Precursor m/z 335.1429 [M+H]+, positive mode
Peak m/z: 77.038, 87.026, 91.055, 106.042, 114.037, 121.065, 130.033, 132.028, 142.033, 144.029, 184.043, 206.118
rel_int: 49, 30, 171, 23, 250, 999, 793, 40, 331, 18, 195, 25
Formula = C17H22N2O3S
Precursor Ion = C17H23N2O3S+
Fragments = 184.043 C8H10NO2S+, 142.033 C6H8NOS+, 130.033 C5H8NOS+, 121.065 C8H9O+, 114.037 C5H8NS+
Smiles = COc1cccc(CN(C)C(=O)CCn2c(C)c(C)sc2=O)c1
Instrument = Bruker timsTOF Pro 2
Collision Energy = 40 eV
Ccs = 177.7
